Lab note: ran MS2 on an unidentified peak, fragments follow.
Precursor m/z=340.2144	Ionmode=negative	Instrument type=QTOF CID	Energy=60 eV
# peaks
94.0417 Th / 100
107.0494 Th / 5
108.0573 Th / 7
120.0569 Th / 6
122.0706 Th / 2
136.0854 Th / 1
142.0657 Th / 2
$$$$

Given [M-H]-, one obtains M = 340.2144 + 1.0073 = 341.2217 Da.
Taking C19H27N5O from the 19 candidates at 10 ppm (+0.3 ppm error, RDBE 9).
Fragment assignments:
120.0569 C6H6N3-, loss of C13H20N2O
108.0573 C5H6N3-, loss of C14H20N2O
94.0417 C4H4N3-, loss of C15H22N2O
Final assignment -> N,N-diethyl-2-phenyl-2-[4-(4H-1,2,4-triazol-3-yl)piperidin-1-yl]acetamide, C19H27N5O, CCN(CC)C(=O)C(c1ccccc1)N1CCC(c2nnc[nH]2)CC1
